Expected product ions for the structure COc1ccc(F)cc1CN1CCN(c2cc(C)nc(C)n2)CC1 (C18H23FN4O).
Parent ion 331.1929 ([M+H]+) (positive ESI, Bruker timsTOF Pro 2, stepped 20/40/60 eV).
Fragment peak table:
strong (>30%): 331.1945
medium (5-30%): 108.0687 109.0453 136.0874 137.0949 139.0559 150.1033 191.1298
